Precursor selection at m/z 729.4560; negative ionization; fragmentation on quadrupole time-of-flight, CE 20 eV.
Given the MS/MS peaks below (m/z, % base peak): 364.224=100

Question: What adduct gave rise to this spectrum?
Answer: [2M-H]-
Question: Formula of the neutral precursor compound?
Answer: C19H31N3O4
Question: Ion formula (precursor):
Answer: C38H61N6O8-
Question: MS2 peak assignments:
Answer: 364.224 C19H30N3O4-
